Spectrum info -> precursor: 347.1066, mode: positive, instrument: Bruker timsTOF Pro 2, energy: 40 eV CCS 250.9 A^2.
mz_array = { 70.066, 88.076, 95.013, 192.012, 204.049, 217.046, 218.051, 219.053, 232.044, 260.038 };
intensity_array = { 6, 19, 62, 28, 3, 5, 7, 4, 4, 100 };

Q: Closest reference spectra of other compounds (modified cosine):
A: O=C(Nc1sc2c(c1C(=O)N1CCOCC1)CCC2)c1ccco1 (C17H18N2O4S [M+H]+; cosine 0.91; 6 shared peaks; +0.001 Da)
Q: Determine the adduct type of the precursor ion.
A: [M+H]+
Q: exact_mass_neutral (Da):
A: 346.0987
Q: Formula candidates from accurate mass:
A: C17H18N2O4S (+1.7 ppm), C13H17F2N4O3P (-3.8 ppm), C10H21ClFN4O4P (+5.9 ppm), C11H18ClF3N4O3 (-7.6 ppm); 93 CHNOPSFCl formulas within 10 ppm
Q: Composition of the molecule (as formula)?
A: C17H18N2O4S
Q: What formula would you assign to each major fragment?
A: 260.038 C13H10NO3S+, 218.051 C11H10N2OS+, 192.012 C9H6NO2S+, 95.013 C5H3O2+, 88.076 C4H10NO+
Q: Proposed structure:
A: O=C(Nc1sc2c(c1C(=O)N1CCC(O)C1)CCC2)c1ccco1
